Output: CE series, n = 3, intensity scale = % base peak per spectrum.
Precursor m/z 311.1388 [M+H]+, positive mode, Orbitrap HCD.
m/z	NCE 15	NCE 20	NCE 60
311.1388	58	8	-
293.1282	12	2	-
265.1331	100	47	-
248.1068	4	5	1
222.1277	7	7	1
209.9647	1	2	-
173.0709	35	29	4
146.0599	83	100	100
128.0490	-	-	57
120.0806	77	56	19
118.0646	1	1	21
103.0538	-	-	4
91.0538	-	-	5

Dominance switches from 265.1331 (C17H17N2O+) to 146.0599 (C9H8NO+) across the collision energy range.
Which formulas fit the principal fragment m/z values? 293.1282 C18H17N2O2+; 265.1331 C17H17N2O+; 173.0709 C10H9N2O+; 146.0599 C9H8NO+; 128.0490 C9H6N+; 120.0806 C8H10N+; 118.0646 C8H8N+. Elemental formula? C18H18N2O3. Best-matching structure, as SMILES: O=C(O)C(Cc1ccccc1)NC(=O)N1CCc2ccccc21. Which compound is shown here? N-(2,3-dihydro-1H-indol-1-ylcarbonyl)-L-phenylalanine.
